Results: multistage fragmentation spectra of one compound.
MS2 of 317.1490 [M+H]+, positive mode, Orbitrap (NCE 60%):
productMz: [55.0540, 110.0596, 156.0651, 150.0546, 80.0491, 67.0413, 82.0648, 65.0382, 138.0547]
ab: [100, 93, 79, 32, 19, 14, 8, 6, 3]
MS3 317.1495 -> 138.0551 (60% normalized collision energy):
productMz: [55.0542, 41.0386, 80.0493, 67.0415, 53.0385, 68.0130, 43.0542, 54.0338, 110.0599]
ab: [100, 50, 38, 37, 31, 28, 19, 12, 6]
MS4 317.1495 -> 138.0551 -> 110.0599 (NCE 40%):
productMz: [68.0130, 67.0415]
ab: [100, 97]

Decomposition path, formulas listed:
C17H21N2O4+ -(C10H13NO2)-> C7H8NO2+ -(CO)-> C6H8NO+
Q: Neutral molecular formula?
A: C17H20N2O4
Q: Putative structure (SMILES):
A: CCCc1nc(C(=O)N2CC(C)Oc3ccc(OC)cc32)co1
